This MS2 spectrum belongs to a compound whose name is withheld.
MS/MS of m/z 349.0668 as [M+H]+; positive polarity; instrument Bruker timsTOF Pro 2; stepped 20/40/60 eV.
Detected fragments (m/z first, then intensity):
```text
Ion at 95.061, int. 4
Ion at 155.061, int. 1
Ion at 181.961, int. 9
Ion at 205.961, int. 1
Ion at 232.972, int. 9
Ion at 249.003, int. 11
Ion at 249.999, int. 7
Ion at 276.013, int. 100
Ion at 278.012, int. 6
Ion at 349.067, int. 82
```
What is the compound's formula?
C15H17BrN4O
Write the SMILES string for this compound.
CCNC(=O)C(C)Nc1ccnc(-c2ccc(Br)cc2)n1
What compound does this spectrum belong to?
2-{[2-(4-bromophenyl)pyrimidin-4-yl]amino}-N-ethylpropanamide
